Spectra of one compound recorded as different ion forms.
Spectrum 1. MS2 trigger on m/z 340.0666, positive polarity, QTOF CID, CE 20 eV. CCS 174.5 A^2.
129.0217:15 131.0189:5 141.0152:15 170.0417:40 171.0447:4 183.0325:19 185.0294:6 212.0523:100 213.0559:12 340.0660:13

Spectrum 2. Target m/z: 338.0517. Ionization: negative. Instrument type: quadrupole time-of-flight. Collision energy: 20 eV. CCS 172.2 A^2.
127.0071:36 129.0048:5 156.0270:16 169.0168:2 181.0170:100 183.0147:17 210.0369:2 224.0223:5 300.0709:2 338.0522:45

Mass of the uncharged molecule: 339.0593 from 340.0666 as [M+H]+; 339.0590 from 338.0517 as [M-H]-.
Question: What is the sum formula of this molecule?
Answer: C15H12ClF2N3O2
Question: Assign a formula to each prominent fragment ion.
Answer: from the [M-H]- precursor, 224.0223 C9H7ClN3O2-, 181.0170 C8H6ClN2O-, 156.0270 C7H4F2NO-, 127.0071 C5H4ClN2-
Question: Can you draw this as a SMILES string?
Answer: Fc1cc(F)ccc1C(=O)NCCC(=O)Nc1ccc(Cl)cn1
Question: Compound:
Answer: N-(5-chloropyridin-2-yl)-3-[(2,4-difluorophenyl)formamido]propanamide
